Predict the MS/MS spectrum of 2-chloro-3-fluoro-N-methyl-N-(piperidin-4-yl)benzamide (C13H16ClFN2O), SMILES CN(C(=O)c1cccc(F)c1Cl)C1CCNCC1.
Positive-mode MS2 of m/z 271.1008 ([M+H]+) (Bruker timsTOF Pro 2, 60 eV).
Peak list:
low abundance (up to 5%):
82.0663 [C5H8N+],94.0210 [C6H3F+],170.0173 [C8H6ClFN+]
less abundant (5 to 30%):
84.0818 [C5H10N+],74.0153 [C6H2+],93.0144 [C6H2F+]
abundant (over 30%):
128.9906 [C6H3ClF+],108.9847
Collision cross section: 158.8
